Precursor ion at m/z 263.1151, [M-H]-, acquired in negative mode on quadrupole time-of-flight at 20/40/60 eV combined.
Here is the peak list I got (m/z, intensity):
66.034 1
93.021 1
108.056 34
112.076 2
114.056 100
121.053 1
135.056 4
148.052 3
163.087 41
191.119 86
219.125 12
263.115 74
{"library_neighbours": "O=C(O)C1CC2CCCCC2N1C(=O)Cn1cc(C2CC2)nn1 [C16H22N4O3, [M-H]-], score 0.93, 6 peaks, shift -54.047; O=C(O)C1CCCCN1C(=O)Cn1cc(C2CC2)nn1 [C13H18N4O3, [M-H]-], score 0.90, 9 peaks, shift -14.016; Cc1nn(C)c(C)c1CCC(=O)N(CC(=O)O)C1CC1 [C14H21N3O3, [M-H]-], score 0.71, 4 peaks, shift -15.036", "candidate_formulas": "C12H16N4O3 (+0.5 ppm), C12H24O2S2 (+2.3 ppm), C7H16F4N4O2 (+5.4 ppm), C12H16F4N2 (-9.8 ppm); 13 CHNOPSFCl formulas within 10 ppm", "formula": "C12H16N4O3", "precursor_ion": "C12H15N4O3-", "fragments": "219.125 C11H15N4O-; 114.056 C5H8NO2-; 108.056 C5H6N3-", "smiles": "N1(C(=O)Cn2cc(C3CC3)nn2)CCCC1C(=O)O", "name": "1-[2-(4-cyclopropyl-1H-1,2,3-triazol-1-yl)acetyl]pyrrolidine-2-carboxylic acid"}
